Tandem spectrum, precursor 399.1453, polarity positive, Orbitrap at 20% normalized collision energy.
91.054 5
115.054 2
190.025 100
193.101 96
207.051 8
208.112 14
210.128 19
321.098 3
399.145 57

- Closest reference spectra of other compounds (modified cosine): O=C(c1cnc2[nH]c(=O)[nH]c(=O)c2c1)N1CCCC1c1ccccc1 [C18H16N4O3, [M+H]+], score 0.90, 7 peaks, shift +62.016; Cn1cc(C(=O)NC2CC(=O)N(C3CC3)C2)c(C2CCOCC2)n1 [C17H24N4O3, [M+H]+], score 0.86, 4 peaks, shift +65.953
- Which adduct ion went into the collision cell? [M+H]+
- What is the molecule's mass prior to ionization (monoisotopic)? 398.1379
- Formulas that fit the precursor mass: C23H18N4O3 (+0.3 ppm), C10H25F2N4O8P (+0.5 ppm), C18H19ClN8O (+2.5 ppm), C12H21ClF2N8O3 (-3.3 ppm), C12H20F2N6O7 (+4.7 ppm); 76 CHNOPSFCl formulas within 5 ppm
- Provide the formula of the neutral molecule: C23H18N4O3
- Label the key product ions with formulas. 210.128 C15H16N+; 208.112 C15H14N+; 207.051 C8H7N4O3+; 193.101 C15H13+; 190.025 C8H4N3O3+; 91.054 C7H7+
- Predicted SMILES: O=C(c1cnc2[nH]c(=O)[nH]c(=O)c2c1)N1Cc2ccccc2C(c2ccccc2)C1
